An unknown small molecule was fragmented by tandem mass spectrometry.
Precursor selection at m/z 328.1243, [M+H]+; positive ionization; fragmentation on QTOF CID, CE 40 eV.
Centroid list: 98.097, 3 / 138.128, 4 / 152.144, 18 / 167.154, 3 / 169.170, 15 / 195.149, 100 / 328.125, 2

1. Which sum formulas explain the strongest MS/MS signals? 195.149 C11H19N2O+; 169.170 C10H21N2+; 152.144 C10H18N+
2. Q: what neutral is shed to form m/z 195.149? C4H4ClNS
3. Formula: C15H22ClN3OS
4. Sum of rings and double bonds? 6
5. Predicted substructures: tertiary amine, urea, piperidine, pyrrolidine, thiophene, aryl chloride
6. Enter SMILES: CN1CCC(C2CCN(C(=O)Nc3ccsc3Cl)C2)CC1
